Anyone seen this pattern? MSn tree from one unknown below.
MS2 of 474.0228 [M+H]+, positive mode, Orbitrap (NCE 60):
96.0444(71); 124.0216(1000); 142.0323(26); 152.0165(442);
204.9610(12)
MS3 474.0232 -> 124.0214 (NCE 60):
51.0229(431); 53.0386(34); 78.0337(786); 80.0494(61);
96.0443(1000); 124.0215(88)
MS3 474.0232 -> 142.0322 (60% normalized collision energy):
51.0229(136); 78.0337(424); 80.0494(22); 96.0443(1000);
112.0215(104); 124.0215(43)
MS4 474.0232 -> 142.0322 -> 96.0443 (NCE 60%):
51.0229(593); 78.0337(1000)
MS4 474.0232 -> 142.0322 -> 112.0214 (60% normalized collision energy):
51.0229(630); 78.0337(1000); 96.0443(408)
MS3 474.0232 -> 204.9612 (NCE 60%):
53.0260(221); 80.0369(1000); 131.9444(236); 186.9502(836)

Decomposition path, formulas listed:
C19H17BrN5O3S+ -(C13H11BrN4O3)-> C6H6NS+
C19H17BrN5O3S+ -(C14H11N3OS)-> C5H6BrN2O2+
Formula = C19H16BrN5O3S
Smiles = Cn1ncc(Br)c1C(=O)Oc1cccc(C=NNC(=O)CSc2ccccn2)c1
